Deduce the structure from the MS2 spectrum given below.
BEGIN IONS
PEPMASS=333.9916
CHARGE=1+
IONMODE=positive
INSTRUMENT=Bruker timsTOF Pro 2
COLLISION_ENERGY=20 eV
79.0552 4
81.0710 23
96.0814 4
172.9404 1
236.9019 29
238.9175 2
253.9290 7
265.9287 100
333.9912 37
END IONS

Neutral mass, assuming [M+H]+: 333.9916 - 1.0073 = 332.9843 Da.
The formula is C12H13BrFNO2S (+2.7 ppm, RDBE 6).
Identify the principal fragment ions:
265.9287 C7H6BrFNO2S+, loss of C5H8
253.9290 C6H6BrFNO2S+, loss of C6H8
236.9019 C6H3BrFO2S+, loss of C6H11N
96.0814 C6H10N+, loss of C6H4BrFO2S
81.0710 C6H9+, loss of C6H5BrFNO2S
Annotated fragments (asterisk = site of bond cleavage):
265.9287 *CN(*)S(=O)(=O)c1c(F)cccc1Br
253.9290 *N(*)S(=O)(=O)c1c(F)cccc1Br
236.9019 *S(=O)(=O)c1c(F)cccc1Br
96.0814 *N1CC2CCC1C2
Structure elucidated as O=S(=O)(c1c(F)cccc1Br)N1CC2CCC1C2; its formula is C12H13BrFNO2S.
